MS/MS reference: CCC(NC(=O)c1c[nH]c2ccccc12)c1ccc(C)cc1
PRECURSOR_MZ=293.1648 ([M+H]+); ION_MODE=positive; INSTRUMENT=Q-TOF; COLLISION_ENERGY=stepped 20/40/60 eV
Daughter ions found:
77.0383 57 C6H5+
79.0540 68 C6H7+
103.0544 51 C8H7+
105.0701 999 C8H9+
118.0656 161 C8H8N+
133.1018 424 C10H13+
144.0449 113 C9H6NO+
161.0714 291 C9H9N2O+
